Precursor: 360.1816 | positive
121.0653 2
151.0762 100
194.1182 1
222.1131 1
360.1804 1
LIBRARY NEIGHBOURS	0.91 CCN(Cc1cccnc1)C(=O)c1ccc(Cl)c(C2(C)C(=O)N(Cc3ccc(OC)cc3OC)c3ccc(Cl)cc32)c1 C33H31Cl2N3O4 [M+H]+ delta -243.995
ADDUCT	[M+H]+
CANDIDATE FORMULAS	C20H25NO5 (+2.9 ppm), C10H23F2N7O5 (+4.0 ppm), C15H26ClN5O3 (+5.3 ppm), C13H22FN7O4 (+7.2 ppm); 51 CHNOPSFCl formulas within 10 ppm
FORMULA	C20H25NO5
GROUPS	amide, methoxy, benzene ring
SMILES	COc1ccc(CN(C)C(=O)COc2ccc(C)cc2OC)c(OC)c1
INSTRUMENT	Bruker timsTOF Pro 2
COLLISION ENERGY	20 eV
CCS	187.1
